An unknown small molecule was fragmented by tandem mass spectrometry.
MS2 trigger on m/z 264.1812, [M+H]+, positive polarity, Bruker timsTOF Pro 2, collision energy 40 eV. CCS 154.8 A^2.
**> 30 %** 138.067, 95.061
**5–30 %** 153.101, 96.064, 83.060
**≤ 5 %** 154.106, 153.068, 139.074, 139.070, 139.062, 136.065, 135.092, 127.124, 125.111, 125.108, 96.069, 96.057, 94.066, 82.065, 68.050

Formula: C13H21N5O
Groups: tertiary amine; urea; pyrrolidine; imidazole
Smiles: N(Cc1cncn1C)C(=O)N1CC2CN(C)CC2C1
Name: (3aR,6aS)-5-methyl-N-[(1-methyl-1H-imidazol-5-yl)methyl]-octahydropyrrolo[3,4-c]pyrrole-2-carboxamide
